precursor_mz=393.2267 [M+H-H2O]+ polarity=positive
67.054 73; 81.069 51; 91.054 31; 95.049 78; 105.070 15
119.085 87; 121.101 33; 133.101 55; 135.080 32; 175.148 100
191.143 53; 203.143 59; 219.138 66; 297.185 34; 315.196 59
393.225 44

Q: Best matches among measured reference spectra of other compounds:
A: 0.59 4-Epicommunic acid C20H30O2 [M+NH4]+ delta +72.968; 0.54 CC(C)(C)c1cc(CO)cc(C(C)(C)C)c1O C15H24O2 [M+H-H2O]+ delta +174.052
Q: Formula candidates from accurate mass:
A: C22H34O7 (-1.1 ppm), C19H34F3N2O2P (-2.5 ppm), C15H34N6O5S (-2.8 ppm), C20H33F3O5 (+4.8 ppm); 37 CHNOPSFCl formulas within 5 ppm
Q: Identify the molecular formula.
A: C22H34O7
Q: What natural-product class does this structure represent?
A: Terpenoids > Diterpenoids
Q: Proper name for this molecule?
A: Isoforskolin
Q: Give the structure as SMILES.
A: C=CC1(C)CC(=O)C2(O)C(C)(O1)C(O)C(OC(C)=O)C1C(C)(C)CCC(O)C12C
Q: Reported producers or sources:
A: Excoecaria cochinchinensis
Q: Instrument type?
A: Orbitrap ID-X, MSn scans merged into one pseudo-MS2
Q: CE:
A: merged NCE 15/20/40/60
